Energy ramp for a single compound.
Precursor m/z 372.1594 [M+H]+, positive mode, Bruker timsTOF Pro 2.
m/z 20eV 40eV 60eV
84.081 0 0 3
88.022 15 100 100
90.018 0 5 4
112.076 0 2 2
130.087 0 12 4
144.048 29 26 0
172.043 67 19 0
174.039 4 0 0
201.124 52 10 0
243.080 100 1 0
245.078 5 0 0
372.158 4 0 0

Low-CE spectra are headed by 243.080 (C10H15N2O3S+); high-CE spectra are headed by 88.022 (C3H6NS+).
- What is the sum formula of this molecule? C16H25N3O5S
- Elucidated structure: CCC(=O)N1CSCC1C(=O)N(C)CC(=O)N1CCCC(C(=O)O)C1
